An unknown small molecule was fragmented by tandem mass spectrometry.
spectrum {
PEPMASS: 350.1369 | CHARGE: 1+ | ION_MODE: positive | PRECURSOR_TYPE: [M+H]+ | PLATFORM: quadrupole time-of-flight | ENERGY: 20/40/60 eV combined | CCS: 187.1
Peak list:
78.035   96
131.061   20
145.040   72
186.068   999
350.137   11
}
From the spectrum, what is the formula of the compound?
C17H15N7O2
What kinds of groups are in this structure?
amide; pyridine; furan; pyrazole
Annotated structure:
c1nn(-c2ccccn2)c(C)c1C(=O)Nc1nnc(-c2ccc(C)o2)[nH]1
